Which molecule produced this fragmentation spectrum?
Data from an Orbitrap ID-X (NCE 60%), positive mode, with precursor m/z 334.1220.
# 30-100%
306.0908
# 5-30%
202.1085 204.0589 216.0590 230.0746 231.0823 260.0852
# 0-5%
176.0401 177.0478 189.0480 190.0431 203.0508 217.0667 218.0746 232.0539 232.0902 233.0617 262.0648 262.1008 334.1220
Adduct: [M+H]+
MONOISOTOPIC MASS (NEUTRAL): 333.1147
Formula, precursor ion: C16H20N3O3S+
Note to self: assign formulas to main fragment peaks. 306.0908 C14H16N3O3S+, 262.1008 C13H16N3OS+, 260.0852 C13H14N3OS+, 232.0539 C11H10N3OS+, 230.0746 C12H12N3S+, 218.0746 C11H12N3S+, 216.0590 C11H10N3S+, 204.0589 C10H10N3S+
Looking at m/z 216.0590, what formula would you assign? C11H10N3S+
Which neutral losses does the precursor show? C2H4 (ethylene) to 306.0908; C3H6O2 (C3H6O2 (methyl acetate or propionic acid)) to 260.0852
Best-fit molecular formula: C16H19N3O3S
RDBE: 9
Present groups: ester, aniline nitrogen, morpholine, thiophene, pyrimidine
Putative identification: ethyl 4-(4-morpholinyl)-6,7-dihydro-5H-cyclopenta[4,5]thieno[2,3-d]pyrimidine-5-carboxylate
Proposed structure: C1CC(C(=O)OCC)c2c1sc1ncnc(N3CCOCC3)c21
